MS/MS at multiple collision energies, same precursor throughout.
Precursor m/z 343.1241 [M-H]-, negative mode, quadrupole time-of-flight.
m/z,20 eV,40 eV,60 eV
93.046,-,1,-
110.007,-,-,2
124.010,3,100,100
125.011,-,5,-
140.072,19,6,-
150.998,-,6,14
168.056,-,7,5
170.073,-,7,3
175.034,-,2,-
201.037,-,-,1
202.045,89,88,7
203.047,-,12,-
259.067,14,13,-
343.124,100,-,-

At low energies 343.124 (C17H19N4O2S-) dominates the spectrum; 124.010 (C5H4N2S-) does so at high energies.
fragments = 259.067 C12H11N4OS-; 202.045 C10H8N3S-; 150.998 C6H3N2OS-; 140.072 C7H10NO2-; 124.010 C5H4N2S-
formula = C17H20N4O2S
smiles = O=C(CNC(=O)C(C)CC)Nc1ccnc(Sc2ccccn2)c1
name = 2-methyl-N-({[2-(pyridin-2-ylsulfanyl)pyridin-4-yl]carbamoyl}methyl)butanamide
